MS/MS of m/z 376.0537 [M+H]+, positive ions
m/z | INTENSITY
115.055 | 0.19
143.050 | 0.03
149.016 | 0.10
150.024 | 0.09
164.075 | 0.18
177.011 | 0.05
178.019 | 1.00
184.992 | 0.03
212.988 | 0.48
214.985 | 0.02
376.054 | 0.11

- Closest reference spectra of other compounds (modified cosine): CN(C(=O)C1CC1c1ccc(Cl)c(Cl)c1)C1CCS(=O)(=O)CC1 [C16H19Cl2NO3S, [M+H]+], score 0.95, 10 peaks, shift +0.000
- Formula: C16H19Cl2NO3S
- What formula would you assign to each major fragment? 212.988 C10H7Cl2O+, 164.075 C6H14NO2S+, 115.055 C9H7+
- Can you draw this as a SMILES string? CC1CCN(C(=O)C2CC2c2ccc(Cl)c(Cl)c2)CCS1(=O)=O
- Name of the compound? 4-[2-(3,4-dichlorophenyl)cyclopropanecarbonyl]-7-methyl-1lambda6,4-thiazepane-1,1-dione
- Instrument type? Bruker timsTOF Pro 2
- CE: stepped 20/40/60 eV
- CCS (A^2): 184.6
